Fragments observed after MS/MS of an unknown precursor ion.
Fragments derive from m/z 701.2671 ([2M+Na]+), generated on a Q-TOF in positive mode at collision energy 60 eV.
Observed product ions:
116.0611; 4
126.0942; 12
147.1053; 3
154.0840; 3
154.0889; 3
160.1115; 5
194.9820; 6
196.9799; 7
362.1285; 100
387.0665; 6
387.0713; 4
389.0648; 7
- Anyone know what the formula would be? C19H18FN3O2
- Please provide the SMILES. O=C(NC1(c2cccc(F)c2)CCOCC1)c1n[nH]c2ccccc12
